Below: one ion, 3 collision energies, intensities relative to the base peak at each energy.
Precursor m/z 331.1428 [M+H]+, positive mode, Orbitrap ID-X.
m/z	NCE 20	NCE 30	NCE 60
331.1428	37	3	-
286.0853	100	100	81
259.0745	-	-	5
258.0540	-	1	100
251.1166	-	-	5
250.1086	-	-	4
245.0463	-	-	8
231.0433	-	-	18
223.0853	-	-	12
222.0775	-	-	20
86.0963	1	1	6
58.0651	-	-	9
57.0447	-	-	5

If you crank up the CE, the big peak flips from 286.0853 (C14H13ClN5+) to 258.0540 (C12H9ClN5+).
Fragments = 286.0853 C14H13ClN5+, 258.0540 C12H9ClN5+, 231.0433 C11H8ClN4+, 223.0853 C12H9N5+, 222.0775 C12H8N5+
Formula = C16H19ClN6
Smiles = c1cc(-n2ncc3c(NCCCN(C)C)ncnc32)ccc1Cl
